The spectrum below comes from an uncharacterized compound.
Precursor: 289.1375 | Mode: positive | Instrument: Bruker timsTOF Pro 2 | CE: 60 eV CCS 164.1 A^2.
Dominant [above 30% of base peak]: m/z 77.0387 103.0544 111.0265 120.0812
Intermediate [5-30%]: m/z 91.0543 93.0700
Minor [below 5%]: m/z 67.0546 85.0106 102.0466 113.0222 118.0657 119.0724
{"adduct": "[M+H]+", "neutral_mass": "288.1296", "diagnostic_ions": "120.0812 = phenylalanine immonium, 91.0543 = benzyl/tropylium, 77.0387 = phenyl", "formula": "C16H20N2OS", "rdbe": "8", "groups": "amide, primary amine, benzene ring, thiophene", "smiles": "CN(CCc1cccs1)C(=O)C(N)Cc1ccccc1"}
